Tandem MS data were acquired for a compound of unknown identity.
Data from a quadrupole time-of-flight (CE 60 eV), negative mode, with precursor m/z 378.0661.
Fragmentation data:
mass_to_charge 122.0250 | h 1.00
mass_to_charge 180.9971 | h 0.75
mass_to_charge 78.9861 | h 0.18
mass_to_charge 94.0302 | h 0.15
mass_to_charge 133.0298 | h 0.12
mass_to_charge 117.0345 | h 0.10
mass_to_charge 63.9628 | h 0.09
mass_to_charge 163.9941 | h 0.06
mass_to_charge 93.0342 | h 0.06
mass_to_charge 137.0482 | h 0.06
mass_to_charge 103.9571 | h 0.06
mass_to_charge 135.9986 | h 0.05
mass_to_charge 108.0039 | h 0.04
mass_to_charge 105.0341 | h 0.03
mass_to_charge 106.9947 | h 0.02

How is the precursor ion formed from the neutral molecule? [M-H]-
Give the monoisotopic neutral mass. 379.0726
Identify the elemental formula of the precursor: C17H16NO7S-
Note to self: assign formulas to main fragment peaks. 180.9971 C8H5O3S-; 133.0298 C8H5O2-; 78.9861 CH3O2S-
Q: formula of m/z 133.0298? C8H5O2-
Which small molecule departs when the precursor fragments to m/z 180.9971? C9H11NO4
Which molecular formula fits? C17H17NO7S
How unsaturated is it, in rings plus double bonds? 10
Functional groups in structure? carboxylic acid; amide; methoxy; benzene ring
Connectivity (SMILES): COc1cc(NC(=O)c2ccccc2S(C)(=O)=O)c(C(=O)O)cc1OC
Known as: 2-(2-methanesulfonylbenzamido)-4,5-dimethoxybenzoic acid
